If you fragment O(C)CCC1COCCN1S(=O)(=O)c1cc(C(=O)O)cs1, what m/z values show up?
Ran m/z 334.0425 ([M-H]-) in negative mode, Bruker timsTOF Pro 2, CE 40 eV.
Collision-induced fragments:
strong (>30%): 208.066 [C7H14NO4S-] 80.981 [C4HS-]
medium (5-30%): 144.102 [C7H14NO2-] 64.971 [HO2S-] 63.963 [O2S-]
CCS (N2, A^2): 173.8
